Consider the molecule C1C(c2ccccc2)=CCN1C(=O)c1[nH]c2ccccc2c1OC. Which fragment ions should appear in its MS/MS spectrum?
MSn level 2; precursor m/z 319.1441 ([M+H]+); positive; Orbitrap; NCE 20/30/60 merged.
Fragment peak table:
91.054 (int. 16)
95.049 (int. 2)
104.049 (int. 3) (C7H6N+)
117.057 (int. 4) (C8H7N+)
118.065 (int. 19) (C8H8N+)
128.049 (int. 3) (C9H6N+)
128.062 (int. 4) (C10H8+)
129.070 (int. 7) (C10H9+)
146.060 (int. 26) (C9H8NO+)
149.047 (int. 4)
174.055 (int. 100) (C10H8NO2+)
319.143 (int. 11) (C20H19N2O2+)
